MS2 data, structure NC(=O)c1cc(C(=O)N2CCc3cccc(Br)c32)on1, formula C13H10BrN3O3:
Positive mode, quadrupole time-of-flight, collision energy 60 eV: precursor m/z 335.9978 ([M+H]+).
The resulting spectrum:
- +++ [>30%]: 91.0550 [C7H7+] 118.0659 [C8H8N+]
- ++ [5-30%]: 68.0142 [C3H2NO+] 117.0578 [C8H7N+] 128.0497 [C9H6N+]
- + [<5%]: 90.0472 [C7H6+] 116.0493 [C8H6N+] 127.0418 [C9H5N+] 130.0659 [C9H8N+] 145.0516 [C9H7NO+] 146.0601 [C9H8NO+] 197.9921 [C8H9BrN+]
Ion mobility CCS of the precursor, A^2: 163.9
